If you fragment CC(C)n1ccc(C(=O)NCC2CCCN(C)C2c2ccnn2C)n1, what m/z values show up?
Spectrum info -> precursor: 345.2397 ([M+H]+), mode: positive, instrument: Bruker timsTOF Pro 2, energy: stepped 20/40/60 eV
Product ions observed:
peak_mz	height	assignment
95.0244	75	C4H3N2O+
95.0624	16	C5H7N2+
110.0968	93	C7H12N+
135.0921	16	C8H11N2+
137.0714	74	C7H9N2O+
149.1078	27	C9H13N2+
180.1500	39	C10H18N3+
192.1500	24	C11H18N3+
314.1981	52	C17H24N5O+
345.2405	100	C18H29N6O+
Ion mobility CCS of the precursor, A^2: 184.6
